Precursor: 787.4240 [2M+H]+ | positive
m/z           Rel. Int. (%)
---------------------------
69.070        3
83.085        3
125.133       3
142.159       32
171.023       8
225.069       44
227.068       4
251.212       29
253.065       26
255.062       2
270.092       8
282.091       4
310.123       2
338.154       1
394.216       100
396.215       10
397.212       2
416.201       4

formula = C20H31N3O3S
fragments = 251.212 C15H27N2O+; 225.069 C10H13N2O2S+; 142.159 C9H20N+; 69.070 C5H9+
groups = amide, sulfonamide, pyridine, piperidine, pyrrolidine
smiles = CCC(C)(C)C1CCCN1C(=O)C1CCN(S(=O)(=O)c2cccnc2)CC1
instrument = Bruker timsTOF Pro 2
collision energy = 60 eV
ccs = 279.6
